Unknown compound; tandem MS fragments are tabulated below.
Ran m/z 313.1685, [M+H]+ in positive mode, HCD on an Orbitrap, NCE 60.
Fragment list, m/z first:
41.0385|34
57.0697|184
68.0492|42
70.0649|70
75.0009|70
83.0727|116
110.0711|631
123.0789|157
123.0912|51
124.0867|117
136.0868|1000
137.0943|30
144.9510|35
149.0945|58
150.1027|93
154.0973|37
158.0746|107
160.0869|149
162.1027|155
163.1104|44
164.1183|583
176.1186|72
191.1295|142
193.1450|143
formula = C14H24N4O2S
smiles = CC(C)CS(=O)(=O)N1CCCC(c2nnc3n2CCC3)C1
